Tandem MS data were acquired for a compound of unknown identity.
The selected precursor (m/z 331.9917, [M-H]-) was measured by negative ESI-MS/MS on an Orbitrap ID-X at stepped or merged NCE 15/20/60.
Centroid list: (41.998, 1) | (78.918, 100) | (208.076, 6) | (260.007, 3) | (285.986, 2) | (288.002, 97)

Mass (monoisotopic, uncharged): 333.0001. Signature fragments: 78.918 = bromide. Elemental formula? C15H12BrNO3. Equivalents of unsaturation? 10. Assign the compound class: Benzophenones. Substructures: carboxylic acid; ketone; aniline nitrogen; benzene ring; aryl bromide. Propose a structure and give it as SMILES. Nc1c(CC(=O)O)cccc1C(=O)c1ccc(Br)cc1. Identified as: Bromfenac.
